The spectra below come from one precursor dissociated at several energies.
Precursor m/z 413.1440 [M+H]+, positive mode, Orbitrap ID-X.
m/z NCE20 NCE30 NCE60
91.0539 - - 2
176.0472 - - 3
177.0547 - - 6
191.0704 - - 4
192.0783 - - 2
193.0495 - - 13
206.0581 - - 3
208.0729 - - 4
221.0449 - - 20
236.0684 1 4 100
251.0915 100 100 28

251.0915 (C13H15O5+) dominates at low energy and 236.0684 (C12H12O5+) at high energy.
Q: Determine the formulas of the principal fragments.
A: 251.0915 C13H15O5+, 236.0684 C12H12O5+
Q: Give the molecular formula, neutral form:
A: C19H24O10
Q: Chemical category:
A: Coumarins and derivatives / Coumarin glycosides
Q: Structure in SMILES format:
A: COc1cc(C)c2c(OC)c(C)c(=O)oc2c1OC1OC(CO)C(O)C(O)C1O
